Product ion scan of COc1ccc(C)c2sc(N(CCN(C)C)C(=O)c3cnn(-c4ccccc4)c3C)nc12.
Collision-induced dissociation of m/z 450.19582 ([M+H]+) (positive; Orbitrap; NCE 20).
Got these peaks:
* 72.08063,0.33
* 185.07101,1.00
* 405.13828,0.39
* 450.19571,0.56
